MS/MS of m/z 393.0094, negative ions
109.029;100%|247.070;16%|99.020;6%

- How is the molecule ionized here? [M-H]-
- Empirical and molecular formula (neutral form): C16H15BrN2O5
- Assign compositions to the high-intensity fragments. 109.029 C6H5O2-; 99.020 C3H3N2O2-
- Going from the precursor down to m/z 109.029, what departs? C10H9BrN2O3
- Output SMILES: c1(Br)ccc(C(=O)NCC(=O)NCC2COc3ccccc3O2)o1
- Which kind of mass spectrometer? Bruker timsTOF Pro 2
- CE: 20 eV
- CCS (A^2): 186.4
